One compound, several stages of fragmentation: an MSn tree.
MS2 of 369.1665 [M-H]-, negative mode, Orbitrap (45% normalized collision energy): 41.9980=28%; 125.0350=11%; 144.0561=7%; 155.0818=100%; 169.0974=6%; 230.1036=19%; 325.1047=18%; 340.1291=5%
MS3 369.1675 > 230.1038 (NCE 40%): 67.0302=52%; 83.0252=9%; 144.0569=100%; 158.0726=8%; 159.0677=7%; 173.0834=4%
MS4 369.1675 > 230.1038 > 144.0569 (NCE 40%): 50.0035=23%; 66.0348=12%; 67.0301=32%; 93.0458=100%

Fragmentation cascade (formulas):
C18H21N6O3- -(C7H9NO2)-> C11H12N5O- -(C3H6N2O)-> C8H6N3-
Q: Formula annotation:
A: C18H22N6O3
Q: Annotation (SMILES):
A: CCC1(CC)NC(=O)N(CC(=O)NCc2ccnc(-n3ccnc3)c2)C1=O
Q: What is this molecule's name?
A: 2-(4,4-diethyl-2,5-dioxoimidazolidin-1-yl)-N-{[2-(1H-imidazol-1-yl)pyridin-4-yl]methyl}acetamide
